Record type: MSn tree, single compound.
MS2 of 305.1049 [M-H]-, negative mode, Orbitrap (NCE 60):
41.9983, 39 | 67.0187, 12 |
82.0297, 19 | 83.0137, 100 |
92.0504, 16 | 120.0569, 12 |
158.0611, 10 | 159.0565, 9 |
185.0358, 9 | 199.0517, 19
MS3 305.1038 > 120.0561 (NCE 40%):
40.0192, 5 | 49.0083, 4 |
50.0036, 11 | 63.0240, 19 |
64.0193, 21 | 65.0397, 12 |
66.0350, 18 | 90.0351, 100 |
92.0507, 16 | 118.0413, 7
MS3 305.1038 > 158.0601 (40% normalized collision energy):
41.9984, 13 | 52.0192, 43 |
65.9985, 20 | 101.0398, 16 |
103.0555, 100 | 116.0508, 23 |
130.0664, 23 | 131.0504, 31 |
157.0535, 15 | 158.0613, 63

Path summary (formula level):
C17H13N4O2- -(C11H7NO2)-> C6H6N3-
C17H13N4O2- -(C7H5N3O)-> C10H8NO-
Which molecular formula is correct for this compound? C17H14N4O2
2D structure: Cc1onc(-c2ccccc2)c1C(=O)NN=Cc1ccncc1
Name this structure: 5-methyl-3-phenyl-N'-(4-pyridinylmethylene)-4-isoxazolecarbohydrazide
